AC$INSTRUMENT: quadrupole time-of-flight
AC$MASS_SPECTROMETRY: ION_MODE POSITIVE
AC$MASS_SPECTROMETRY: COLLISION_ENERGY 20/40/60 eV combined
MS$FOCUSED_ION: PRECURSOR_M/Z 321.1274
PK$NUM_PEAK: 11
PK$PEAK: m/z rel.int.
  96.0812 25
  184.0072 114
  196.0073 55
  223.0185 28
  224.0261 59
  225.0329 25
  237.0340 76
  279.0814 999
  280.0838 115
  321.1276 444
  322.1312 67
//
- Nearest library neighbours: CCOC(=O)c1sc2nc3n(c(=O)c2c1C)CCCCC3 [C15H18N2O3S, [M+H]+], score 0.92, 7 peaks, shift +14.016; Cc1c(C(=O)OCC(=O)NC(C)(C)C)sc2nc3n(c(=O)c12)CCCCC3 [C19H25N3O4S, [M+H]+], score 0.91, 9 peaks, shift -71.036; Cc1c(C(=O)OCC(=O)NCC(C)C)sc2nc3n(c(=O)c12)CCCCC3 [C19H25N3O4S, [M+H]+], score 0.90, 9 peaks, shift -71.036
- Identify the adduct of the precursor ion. [M+H]+
- Assigned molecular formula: C16H20N2O3S
- Predicted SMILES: Cc1c(C(=O)OC(C)C)sc2nc3n(c(=O)c12)CCCCC3
- Name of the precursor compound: propan-2-yl 4-methyl-2-oxo-6-thia-1,8-diazatricyclo[7.5.0.0,3,7]tetradeca-3(7),4,8-triene-5-carboxylate
